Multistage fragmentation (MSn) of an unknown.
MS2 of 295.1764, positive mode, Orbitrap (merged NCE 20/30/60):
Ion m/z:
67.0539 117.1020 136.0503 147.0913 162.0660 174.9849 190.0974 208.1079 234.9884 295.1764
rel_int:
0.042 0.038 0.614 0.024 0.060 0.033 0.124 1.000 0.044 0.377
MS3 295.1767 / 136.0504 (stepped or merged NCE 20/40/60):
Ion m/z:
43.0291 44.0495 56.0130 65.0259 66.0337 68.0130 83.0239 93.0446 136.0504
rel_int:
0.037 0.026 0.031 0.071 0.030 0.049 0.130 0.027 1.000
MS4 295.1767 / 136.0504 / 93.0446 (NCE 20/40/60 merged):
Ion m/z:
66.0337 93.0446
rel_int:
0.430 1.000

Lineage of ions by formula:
C14H23N4O3+, minus C8H17NO2 gives C6H6N3O+, minus CHNO gives C5H5N2+
Adduct: [M+H]+
Formula: C14H22N4O3
Smiles: C1COCC(c2cc(NC(=O)N3CCCCO3)n(C)n2)C1
Name: N-[1-methyl-3-(oxan-3-yl)-1H-pyrazol-5-yl]-1,2-oxazinane-2-carboxamide
